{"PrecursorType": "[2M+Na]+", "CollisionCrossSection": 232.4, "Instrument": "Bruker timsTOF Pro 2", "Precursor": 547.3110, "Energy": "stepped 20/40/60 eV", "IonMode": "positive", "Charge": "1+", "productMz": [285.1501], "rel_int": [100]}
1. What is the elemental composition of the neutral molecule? C11H20F2N4O
2. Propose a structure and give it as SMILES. N1(C(=O)NCC(F)(F)CN)CC(N)C2(CCC2)C1
